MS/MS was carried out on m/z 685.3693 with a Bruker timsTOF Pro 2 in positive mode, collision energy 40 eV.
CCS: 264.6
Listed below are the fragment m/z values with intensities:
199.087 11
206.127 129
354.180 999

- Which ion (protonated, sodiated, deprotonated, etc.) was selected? [2M+Na]+
- What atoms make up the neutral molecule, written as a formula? C18H25N3O3
- Fragment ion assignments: 354.180 C18H25N3NaO3+; 206.127 C9H17N3NaO+
- Detected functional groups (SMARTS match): amide; phenol; urea; benzene ring; piperidine
- Assigned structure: CCc1ccc(O)c(C(=O)N2CCC(N3CCCNC3=O)CC2)c1
- Compound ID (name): 1-[1-(5-ethyl-2-hydroxybenzoyl)piperidin-4-yl]-1,3-diazinan-2-one
